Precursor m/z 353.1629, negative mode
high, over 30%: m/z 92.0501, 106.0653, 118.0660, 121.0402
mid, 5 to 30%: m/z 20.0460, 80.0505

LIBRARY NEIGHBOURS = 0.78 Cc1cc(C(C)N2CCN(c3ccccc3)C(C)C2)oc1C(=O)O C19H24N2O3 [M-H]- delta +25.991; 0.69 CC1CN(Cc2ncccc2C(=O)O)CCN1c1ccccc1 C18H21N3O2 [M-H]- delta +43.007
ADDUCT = [M-H]-
FORMULA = C19H22N4O3
RDBE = 11
SMILES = O=C(O)c1ccc(C(=O)NCCN2CCN(c3ccccc3)CC2)nc1
INSTRUMENT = Bruker timsTOF Pro 2
COLLISION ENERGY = 60 eV
CCS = 226.2
